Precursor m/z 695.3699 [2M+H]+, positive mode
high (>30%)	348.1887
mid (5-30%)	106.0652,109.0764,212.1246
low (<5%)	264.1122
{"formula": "C19H23F2N3O", "smiles": "Cc1n[nH]c(C)c1CC(=O)N1CCC(Cc2cccc(F)c2F)CC1", "name": "1-{4-[(2,3-difluorophenyl)methyl]piperidin-1-yl}-2-(3,5-dimethyl-1H-pyrazol-4-yl)ethan-1-one", "instrument": "Bruker timsTOF Pro 2", "collision_energy": "60 eV", "ccs": "277.4"}
